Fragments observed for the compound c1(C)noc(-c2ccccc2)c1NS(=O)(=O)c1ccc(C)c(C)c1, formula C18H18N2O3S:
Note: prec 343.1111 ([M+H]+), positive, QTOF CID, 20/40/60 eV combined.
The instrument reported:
# mz;intensity;assignment
77.0383;40;C6H5+
79.0543;26;C6H7+
91.0543;4;C7H7+
103.0542;21;C8H7+
105.0336;28;
105.0699;100;C8H9+
119.0726;4;
129.0572;5;C9H7N+
133.0759;3;C8H9N2+
145.0762;15;C9H9N2+
146.0834;8;C9H10N2+
148.0757;5;
153.0371;40;C8H9OS+
169.0318;23;C8H9O2S+
174.0792;38;C10H10N2O+
343.1108;11;C18H19N2O3S+
CCS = 175.4
